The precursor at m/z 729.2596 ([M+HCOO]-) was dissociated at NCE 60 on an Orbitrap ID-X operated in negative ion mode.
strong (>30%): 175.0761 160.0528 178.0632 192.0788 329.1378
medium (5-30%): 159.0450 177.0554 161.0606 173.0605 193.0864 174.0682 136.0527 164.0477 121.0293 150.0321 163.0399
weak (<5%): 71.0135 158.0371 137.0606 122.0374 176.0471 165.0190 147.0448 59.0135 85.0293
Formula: C32H44O16
Np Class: Shikimates and Phenylpropanoids > Lignans > Furanoid lignans
Groups: alcohol; methoxy; glycoside; benzene ring
Smiles: COc1cc(CC2COC(c3ccc(OC4OC(CO)C(O)C(O)C4O)c(OC)c3)C2CO)ccc1OC1OC(CO)C(O)C(O)C1O
Name: Clemastanin B
Reported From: Sedum sarmentosum
